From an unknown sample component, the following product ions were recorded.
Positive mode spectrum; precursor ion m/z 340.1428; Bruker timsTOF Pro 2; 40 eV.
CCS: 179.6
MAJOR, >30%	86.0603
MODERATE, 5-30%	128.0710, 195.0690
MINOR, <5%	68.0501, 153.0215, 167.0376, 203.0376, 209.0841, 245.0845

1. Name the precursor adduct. [M+H]+
2. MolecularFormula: C16H22ClN3O3
3. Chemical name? (2R,4S)-1-acetyl-N-[5-chloro-2-(propylamino)phenyl]-4-hydroxypyrrolidine-2-carboxamide
4. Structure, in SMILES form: CCCNc1ccc(Cl)cc1NC(=O)C1CC(O)CN1C(C)=O
